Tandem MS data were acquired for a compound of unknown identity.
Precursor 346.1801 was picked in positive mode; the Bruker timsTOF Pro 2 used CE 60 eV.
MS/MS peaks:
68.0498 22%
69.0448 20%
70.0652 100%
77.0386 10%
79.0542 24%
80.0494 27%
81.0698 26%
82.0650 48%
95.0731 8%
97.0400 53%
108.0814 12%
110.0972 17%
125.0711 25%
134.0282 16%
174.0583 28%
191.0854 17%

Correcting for [M+H]+, the parent compound comes out at 346.1801 - 1.0073 = 345.1728 Da.
Elemental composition C15H27N3O4S (+1.7 ppm, RDBE 4), picked from 46 formulas within 10 ppm.
Diagnostic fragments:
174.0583 C7H12NO2S+, loss of C8H16N2O2
97.0400 C4H5N2O+, loss of C11H23NO3S
82.0650 C5H8N+, loss of C10H20N2O4S
80.0494 C5H6N+, loss of C10H22N2O4S
70.0652 C4H8N+, loss of C11H20N2O4S; pyrrolinium (proline/pyrrolidine immonium)
Give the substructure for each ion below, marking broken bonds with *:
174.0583 *CCC(C*)N1CCCS1(=O)=O
82.0650 *NCC1(*)CCC1
80.0494 *NCC1(*)CCC1
70.0652 *C1CCN(*)C1
Confirmed: COCC1(CNC(=O)N2CCC(N3CCCS3(=O)=O)C2)CCC1 (C15H27N3O4S).
